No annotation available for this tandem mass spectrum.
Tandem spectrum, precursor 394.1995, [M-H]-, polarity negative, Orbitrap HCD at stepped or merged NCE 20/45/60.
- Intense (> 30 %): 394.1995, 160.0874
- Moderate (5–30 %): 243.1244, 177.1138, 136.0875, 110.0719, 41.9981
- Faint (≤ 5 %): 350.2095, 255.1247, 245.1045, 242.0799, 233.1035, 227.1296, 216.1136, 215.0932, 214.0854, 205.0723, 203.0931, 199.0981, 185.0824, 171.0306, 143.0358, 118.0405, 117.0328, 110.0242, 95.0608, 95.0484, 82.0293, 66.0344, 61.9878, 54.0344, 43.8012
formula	C20H25N7O2
smiles	Cc1cc(N2CCCC(NC(=O)c3cnc4c(cnn4C(C)C)c3)C2=O)n(C)n1
